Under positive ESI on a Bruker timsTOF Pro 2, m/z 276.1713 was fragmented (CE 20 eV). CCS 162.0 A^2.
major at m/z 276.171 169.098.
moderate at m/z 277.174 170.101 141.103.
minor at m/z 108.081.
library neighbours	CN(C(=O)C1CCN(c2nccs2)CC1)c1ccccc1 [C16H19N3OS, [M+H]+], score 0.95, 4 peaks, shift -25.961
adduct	[M+H]+
formula	C15H21N3O2
smiles	CC1C(=O)N(CC(C)N(C)c2ccccc2)C(=O)N1C
